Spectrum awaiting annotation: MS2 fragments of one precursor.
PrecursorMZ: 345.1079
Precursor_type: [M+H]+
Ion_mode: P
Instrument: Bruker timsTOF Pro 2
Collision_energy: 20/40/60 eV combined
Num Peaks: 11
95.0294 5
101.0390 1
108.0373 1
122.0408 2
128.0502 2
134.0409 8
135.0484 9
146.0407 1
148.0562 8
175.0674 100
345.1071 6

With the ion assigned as [M+H]+, the free molecule has mass 345.1079 - 1.0073 = 344.1006.
Formula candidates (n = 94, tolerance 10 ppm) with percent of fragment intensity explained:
C13H12F4N6O -0.7 ppm, 100%
C16H11F3N6 +2.6 ppm, 100%
C18H17FN2O2S +3.3 ppm, 100%
Both C18H17FN2O2S and C16H11F3N6 annotate the same product ions, yet the formula is C18H17FN2O2S (+3.3 ppm, RDBE 11).
Main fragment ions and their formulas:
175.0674 C10H8FN2+, loss of C8H10O2S
95.0294 C6H4F+, loss of C12H14N2O2S
Taken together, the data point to O=S(=O)(CCc1ccccc1)Cc1ccn(-c2cccc(F)c2)n1 (C18H17FN2O2S).
